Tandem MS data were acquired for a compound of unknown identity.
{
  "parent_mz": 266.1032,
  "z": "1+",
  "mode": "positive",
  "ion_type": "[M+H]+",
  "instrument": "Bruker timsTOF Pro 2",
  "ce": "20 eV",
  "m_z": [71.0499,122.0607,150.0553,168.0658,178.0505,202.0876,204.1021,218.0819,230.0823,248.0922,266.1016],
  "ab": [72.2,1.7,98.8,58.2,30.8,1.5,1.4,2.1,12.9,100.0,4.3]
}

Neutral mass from [M+H]+: 266.1032 - 1.0073 = 265.0959 Da.
A 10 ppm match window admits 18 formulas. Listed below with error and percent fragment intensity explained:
C13H15NO5 +3.4 ppm, 77%
C11H17F2NO2S +4.2 ppm, 54%
C7H16N5O4P +7.3 ppm, 77%
Tied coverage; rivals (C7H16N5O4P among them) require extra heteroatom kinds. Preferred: C13H15NO5, +3.4 ppm, RDBE 7.
Fragment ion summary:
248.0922 C13H14NO4+, loss of water (H2O)
178.0505 C9H8NO3+, loss of C4H8O2
168.0658 C8H10NO3+, loss of C5H6O2
150.0553 C8H8NO2+, loss of C5H8O3
71.0499 C4H7O+, loss of C9H9NO4
Fragment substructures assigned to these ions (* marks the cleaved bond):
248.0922 *C(=O)c1cc(OC)ccc1NC(=O)C1CCCO1
178.0505 *C(=O)Nc1ccc(OC)cc1C(*)=O
168.0658 *Nc1ccc(OC)cc1C(=O)O
71.0499 *C1CCCO1
Assigned: 5-methoxy-2-[(2S)-oxolane-2-amido]benzoic acid / C13H15NO5 / COc1ccc(NC(=O)C2CCCO2)c(C(=O)O)c1
FYI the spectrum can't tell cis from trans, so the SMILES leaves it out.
